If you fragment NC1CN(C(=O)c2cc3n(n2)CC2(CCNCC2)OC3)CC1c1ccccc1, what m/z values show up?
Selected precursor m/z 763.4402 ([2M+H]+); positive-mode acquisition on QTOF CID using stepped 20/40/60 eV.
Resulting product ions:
382.2219 (999), 148.0487 (91)
